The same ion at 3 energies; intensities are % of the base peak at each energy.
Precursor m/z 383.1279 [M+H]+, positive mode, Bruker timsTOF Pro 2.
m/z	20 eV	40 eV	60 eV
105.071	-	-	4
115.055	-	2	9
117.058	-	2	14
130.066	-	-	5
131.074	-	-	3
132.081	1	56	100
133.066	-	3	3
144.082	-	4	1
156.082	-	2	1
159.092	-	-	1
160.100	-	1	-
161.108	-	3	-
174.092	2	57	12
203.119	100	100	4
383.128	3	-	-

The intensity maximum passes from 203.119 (C12H15N2O+) at low energy to 132.081 (C9H10N+) at high energy.
- Fragment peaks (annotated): 203.119 C12H15N2O+, 174.092 C11H12NO+, 132.081 C9H10N+, 117.058 C8H7N+
- Which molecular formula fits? C20H19ClN4O2
- Identify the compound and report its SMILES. CC(=O)Nc1cccc2c1CCN(Cc1nc(-c3ccc(Cl)cc3)no1)C2
